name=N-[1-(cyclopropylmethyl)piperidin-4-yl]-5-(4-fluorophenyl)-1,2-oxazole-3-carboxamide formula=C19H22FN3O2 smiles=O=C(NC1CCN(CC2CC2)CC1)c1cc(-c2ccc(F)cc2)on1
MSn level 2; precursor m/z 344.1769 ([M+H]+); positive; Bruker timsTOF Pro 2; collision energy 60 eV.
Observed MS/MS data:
m_z <- c(82.0646, 84.0807, 95.0290, 110.0966, 123.0246, 134.0408, 138.1278, 190.0300)
abundance <- c(442, 1000, 241, 174, 769, 218, 205, 485)
label <- c("C5H8N+", "C5H10N+", "C6H4F+", "C7H12N+", NA, "C8H5FN+", "C9H16N+", "C10H5FNO2+")
